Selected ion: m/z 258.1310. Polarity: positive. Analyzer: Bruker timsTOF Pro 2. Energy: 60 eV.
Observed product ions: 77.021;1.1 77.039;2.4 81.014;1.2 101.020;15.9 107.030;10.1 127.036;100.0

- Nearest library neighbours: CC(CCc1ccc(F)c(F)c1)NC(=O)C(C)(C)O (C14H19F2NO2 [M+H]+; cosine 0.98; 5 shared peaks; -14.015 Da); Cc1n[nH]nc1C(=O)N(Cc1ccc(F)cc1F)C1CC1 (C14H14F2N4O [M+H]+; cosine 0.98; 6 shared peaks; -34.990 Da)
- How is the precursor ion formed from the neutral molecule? [M+H]+
- From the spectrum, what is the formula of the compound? C13H17F2NO2
- Fragmentation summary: 127.036 C7H5F2+
- Structural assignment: O=C(Cc1ccc(F)cc1F)NCC(O)C(C)C
- Identify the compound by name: 2-(2,4-difluorophenyl)-N-(2-hydroxy-3-methylbutyl)acetamide
